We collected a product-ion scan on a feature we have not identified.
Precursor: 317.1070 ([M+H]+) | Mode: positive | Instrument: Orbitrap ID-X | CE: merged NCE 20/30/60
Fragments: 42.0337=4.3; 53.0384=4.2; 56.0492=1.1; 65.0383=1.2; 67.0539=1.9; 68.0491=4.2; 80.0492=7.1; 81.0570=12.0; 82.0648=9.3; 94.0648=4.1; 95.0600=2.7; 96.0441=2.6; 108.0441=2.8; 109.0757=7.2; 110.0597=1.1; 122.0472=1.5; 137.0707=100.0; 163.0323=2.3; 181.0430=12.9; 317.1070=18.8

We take [M+H]+, so the intact neutral weighs 317.1070 - 1.0073 = 316.0997 Da.
Mass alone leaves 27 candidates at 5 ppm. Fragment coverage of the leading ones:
C15H16N4O2S +1.0 ppm, 100%
C14H18ClFN2O3 +2.3 ppm, 100%
C12H17FN4O3S -2.6 ppm, 100%
C13H21N2O3PS -4.2 ppm, 100%
C14H21ClN2O2S -4.8 ppm, 100%
Coverage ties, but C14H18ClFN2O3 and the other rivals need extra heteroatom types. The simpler C15H16N4O2S is right (+1.0 ppm; RDBE 10).
Proposed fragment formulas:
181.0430 C8H9N2OS+, loss of C7H8N2O
137.0707 C7H9N2O+, loss of C8H8N2OS
109.0757 C6H9N2+, loss of C9H8N2O2S
Cleaved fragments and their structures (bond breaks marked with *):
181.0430 *n1cnc2sc(C)c(C)c2c1=O
137.0707 *Cc1cnc(OC)nc1C
109.0757 *Cc1cnc(*)nc1C
All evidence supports C15H16N4O2S with the connectivity COc1ncc(Cn2cnc3sc(C)c(C)c3c2=O)c(C)n1.
